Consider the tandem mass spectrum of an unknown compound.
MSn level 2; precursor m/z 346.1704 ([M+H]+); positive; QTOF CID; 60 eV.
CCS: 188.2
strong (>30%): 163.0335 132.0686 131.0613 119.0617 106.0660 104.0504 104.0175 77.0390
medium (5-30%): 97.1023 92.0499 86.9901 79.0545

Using [M+H]+, the arithmetic 346.1704 - 1.0073 gives 345.1631 Da for M.
Mass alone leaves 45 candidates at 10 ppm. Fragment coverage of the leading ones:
C14H24FN5O2S -1.0 ppm, 100%
C12H18F3N9 -1.7 ppm, 98%
C17H23N5OS +2.3 ppm, 100%
C15H28N3O2PS -2.5 ppm, 100%
C16H28ClN3OS -3.0 ppm, 100%
Tied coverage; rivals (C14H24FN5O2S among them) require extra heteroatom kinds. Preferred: C17H23N5OS, +2.3 ppm, RDBE 9.
The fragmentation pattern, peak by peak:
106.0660 C7H8N+, loss of C10H16N4OS
104.0504 C7H6N+, loss of C10H18N4OS
104.0175 C3H6NOS+, loss of C14H18N4
97.1023 C7H13+, loss of C10H11N5OS
92.0499 C6H6N+, loss of C11H18N4OS
86.9901 C3H3OS+, loss of C14H21N5
79.0545 C6H7+, loss of C11H17N5OS
77.0390 C6H5+, loss of C11H19N5OS; phenyl
Substructures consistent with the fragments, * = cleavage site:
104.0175 *CSCC(=O)N*
97.1023 *C1CCCCC1C
86.9901 *CSCC(*)=O
79.0545 *c1ccccc1
Structure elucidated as n1(-c2ccccc2)nnnc1CSCC(=O)NC1CCCCC1C; its formula is C17H23N5OS.
